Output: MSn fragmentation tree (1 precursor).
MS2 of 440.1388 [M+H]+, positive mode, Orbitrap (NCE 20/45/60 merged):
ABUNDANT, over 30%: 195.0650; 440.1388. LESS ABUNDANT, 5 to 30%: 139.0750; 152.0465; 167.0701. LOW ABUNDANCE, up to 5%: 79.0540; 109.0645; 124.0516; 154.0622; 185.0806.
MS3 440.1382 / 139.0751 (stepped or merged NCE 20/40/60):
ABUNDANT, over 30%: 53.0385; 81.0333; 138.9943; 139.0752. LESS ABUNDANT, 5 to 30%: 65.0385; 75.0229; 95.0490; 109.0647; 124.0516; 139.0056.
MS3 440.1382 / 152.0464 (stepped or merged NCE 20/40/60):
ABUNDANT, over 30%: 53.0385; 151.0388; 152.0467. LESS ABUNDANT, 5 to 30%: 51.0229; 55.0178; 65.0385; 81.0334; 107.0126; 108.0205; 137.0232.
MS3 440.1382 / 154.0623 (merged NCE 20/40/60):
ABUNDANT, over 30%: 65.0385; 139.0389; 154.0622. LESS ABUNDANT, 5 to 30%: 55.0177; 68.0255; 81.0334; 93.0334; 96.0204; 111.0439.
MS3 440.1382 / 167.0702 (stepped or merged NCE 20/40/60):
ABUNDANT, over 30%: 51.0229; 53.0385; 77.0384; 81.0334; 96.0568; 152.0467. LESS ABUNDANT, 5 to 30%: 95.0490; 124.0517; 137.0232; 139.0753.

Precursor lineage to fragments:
C21H22N5O4S+, minus C13H11N5O2S gives C8H11O2+
C21H22N5O4S+, minus C13H12N5OS gives C8H10O3+
C21H22N5O4S+, minus C12H11N5OS gives C9H11O3+
1. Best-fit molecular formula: C21H21N5O4S
2. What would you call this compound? 3,4,5-trimethoxy-N-[2-methyl-4-(3-methyl[1,2,4]triazolo[3,4-b][1,3,4]thiadiazol-6-yl)phenyl]benzamide
3. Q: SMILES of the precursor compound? COc1cc(C(=O)Nc2ccc(-c3nn4c(C)nnc4s3)cc2C)cc(OC)c1OC
